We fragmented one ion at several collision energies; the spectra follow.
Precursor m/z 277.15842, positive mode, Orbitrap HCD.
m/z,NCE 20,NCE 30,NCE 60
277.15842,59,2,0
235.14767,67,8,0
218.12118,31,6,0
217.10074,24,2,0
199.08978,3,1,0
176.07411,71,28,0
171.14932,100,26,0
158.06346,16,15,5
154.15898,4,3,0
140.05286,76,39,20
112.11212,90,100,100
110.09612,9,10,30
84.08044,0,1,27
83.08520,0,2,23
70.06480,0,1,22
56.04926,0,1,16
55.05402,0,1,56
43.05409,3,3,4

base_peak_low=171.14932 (C9H19N2O+); base_peak_high=112.11212 (C7H14N+)
{"adduct": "[M+H]+", "formula": "C12H24N2O3S", "smiles": "C1CN(S(=O)(=O)C(C)C)CC(CC)C1NC(C)=O"}
